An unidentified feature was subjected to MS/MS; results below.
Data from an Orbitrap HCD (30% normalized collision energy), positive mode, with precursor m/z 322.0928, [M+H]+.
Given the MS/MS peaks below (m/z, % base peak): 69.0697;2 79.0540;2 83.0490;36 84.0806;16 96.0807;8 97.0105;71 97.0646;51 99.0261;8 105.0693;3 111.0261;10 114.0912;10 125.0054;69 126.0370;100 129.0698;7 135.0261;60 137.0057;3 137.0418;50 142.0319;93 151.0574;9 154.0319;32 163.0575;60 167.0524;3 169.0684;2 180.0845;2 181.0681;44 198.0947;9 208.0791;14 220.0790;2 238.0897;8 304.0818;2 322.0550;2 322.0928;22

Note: [M+H]+ assumed; M = 322.0928 - 1.0073 = 321.0855 Da.
Exam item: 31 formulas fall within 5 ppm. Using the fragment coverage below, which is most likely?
C16H19NO2S2 -0.6 ppm, 100%
C13H17F2NO4S +2.8 ppm, 100%
C9H16FN7OS2 +4.2 ppm, 99%
C11H14F3N5OS -5.0 ppm, 100%
Equal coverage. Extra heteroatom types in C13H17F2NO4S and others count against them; C16H19NO2S2 stands (-0.6 ppm, RDBE 8).
Main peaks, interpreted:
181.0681 C10H13OS+, loss of C6H7NOS
163.0575 C10H11S+, loss of C6H9NO2S
142.0319 C6H8NOS+, loss of C10H12OS
137.0418 C8H9S+, loss of C8H11NO2S
135.0261 C8H7S+, loss of C8H13NO2S
126.0370 C6H8NS+, loss of C10H12O2S
125.0054 C6H5OS+, loss of C10H15NOS
97.0646 C6H9O+, loss of C10H11NOS2
97.0105 C5H5S+, loss of C11H15NO2S
Fragment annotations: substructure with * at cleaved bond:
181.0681 *CC1(c2cccs2)CCOCC1
142.0319 *NC(=O)Cc1cccs1
125.0054 *C(=O)Cc1cccs1
97.0646 *CC1(*)CCOCC1
All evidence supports C16H19NO2S2 with the connectivity s1cccc1CC(=O)NCC1(c2cccs2)CCOCC1.
